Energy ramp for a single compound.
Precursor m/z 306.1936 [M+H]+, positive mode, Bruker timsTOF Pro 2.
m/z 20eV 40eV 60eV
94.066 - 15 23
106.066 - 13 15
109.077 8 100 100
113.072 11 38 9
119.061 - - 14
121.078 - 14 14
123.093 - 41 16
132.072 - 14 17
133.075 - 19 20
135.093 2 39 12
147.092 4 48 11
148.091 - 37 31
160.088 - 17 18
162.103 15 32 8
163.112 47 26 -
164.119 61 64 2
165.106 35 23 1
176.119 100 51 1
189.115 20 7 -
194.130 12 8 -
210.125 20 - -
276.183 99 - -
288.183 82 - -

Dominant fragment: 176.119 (C10H14N3+) at low energy, 109.077 (C6H9N2+) at high energy.
formula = C15H23N5O2
name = (2R,3S)-2-(1,3-dimethyl-1H-pyrazol-4-yl)-N-{[5-(propan-2-yl)-1,3,4-oxadiazol-2-yl]methyl}oxolan-3-amine
smiles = Cc1nn(C)cc1C1OCCC1NCc1nnc(C(C)C)o1
